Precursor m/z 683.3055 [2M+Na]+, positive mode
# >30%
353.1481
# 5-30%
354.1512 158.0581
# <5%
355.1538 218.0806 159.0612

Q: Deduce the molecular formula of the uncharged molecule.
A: C18H22N2O4
Q: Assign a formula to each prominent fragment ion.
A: 353.1481 C18H22N2NaO4+; 158.0581 C8H9NNaO+
Q: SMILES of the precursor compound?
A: COc1cccc(COCC(=O)NCc2c(C)cc(C)[nH]c2=O)c1
Q: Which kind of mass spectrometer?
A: Bruker timsTOF Pro 2
Q: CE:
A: 20/40/60 eV combined
Q: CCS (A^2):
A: 251.1
